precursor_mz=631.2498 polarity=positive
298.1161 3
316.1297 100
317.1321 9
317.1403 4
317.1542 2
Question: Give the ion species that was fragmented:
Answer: [2M+H]+
Question: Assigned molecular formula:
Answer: C16H17N3O4
Question: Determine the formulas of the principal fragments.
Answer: 316.1297 C16H18N3O4+
Question: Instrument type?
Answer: Bruker timsTOF Pro 2
Question: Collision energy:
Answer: 20 eV
Question: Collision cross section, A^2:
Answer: 230.5
